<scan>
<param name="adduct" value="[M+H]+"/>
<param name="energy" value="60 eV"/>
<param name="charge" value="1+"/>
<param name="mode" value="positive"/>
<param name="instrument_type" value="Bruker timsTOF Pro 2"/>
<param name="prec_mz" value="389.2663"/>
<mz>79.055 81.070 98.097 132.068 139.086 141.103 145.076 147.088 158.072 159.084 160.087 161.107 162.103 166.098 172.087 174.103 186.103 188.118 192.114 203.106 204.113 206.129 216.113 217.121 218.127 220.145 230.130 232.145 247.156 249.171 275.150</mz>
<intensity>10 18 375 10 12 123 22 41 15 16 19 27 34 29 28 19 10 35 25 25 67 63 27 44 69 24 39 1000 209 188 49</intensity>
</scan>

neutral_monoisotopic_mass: 388.2587. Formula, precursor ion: C20H33N6O2+. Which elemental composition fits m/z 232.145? C13H18N3O+. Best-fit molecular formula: C20H32N6O2. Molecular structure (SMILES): O=C(NC1CCCCNC1)N1CCC(c2nccc(N3CCOCC3)n2)CC1. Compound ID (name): N-(azepan-3-yl)-4-[4-(morpholin-4-yl)pyrimidin-2-yl]piperidine-1-carboxamide.
